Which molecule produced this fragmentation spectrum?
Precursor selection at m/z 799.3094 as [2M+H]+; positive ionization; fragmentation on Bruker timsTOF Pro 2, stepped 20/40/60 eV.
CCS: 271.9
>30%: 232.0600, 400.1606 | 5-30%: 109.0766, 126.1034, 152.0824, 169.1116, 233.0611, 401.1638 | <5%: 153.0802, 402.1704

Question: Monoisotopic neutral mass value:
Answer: 399.1529
Question: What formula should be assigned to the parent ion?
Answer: C40H45F2N10O2S2+
Question: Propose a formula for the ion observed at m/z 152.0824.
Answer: C7H10N3O+
Question: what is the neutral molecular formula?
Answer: C20H22FN5OS
Question: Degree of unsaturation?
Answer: 12
Question: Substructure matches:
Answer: urea; benzene ring; imidazole; thiazole; aryl fluoride
Question: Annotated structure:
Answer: CC(NC(=O)NC1CCCc2nc(-c3ccc(F)cc3)sc21)c1nccn1C
